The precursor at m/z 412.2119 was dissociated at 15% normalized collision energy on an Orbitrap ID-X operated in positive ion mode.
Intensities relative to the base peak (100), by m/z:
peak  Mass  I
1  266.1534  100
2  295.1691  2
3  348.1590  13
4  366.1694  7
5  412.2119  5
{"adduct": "[M+H]+", "neutral_mass": "411.2046", "formula": "C24H29NO5", "class": "Biphenyls and derivatives", "smiles": "CCOC(=O)C(C)CC(Cc1ccc(-c2ccccc2)cc1)NC(=O)CCC(=O)O", "name": "Sacubitril"}
